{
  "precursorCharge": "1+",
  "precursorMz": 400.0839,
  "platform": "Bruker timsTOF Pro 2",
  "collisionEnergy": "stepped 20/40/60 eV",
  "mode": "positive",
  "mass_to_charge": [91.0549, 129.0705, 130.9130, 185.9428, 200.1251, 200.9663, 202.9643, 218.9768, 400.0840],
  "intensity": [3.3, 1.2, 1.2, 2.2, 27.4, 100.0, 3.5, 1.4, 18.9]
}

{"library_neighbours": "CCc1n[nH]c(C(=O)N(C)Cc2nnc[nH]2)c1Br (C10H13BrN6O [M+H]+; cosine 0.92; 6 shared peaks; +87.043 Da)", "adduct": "[M+H]+", "formula": "C17H20BrF2N3O", "fragments": "200.9663 C6H6BrN2O+, 200.1251 C11H16F2N+", "groups": "amide, benzene ring, pyrazole, aryl bromide", "smiles": "CCc1n[nH]c(C(=O)N(C)C(CCc2ccccc2)C(F)F)c1Br"}
